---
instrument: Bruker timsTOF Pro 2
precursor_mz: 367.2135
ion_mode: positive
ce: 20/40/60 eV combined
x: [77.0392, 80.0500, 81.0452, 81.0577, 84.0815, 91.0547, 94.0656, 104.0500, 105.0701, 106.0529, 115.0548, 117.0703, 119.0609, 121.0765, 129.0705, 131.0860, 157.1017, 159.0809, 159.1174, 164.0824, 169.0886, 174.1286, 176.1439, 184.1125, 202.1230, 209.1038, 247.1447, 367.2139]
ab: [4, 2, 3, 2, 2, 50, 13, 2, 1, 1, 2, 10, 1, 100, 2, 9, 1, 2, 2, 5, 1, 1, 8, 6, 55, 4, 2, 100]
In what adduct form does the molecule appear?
[M+H]+
Mass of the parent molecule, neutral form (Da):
366.2056
Deduce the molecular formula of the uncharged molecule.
C21H26N4O2
Index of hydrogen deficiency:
11
2D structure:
CC1CCN(C(=O)C(=O)NC2CCc3cn[nH]c3C2)CC1c1ccccc1
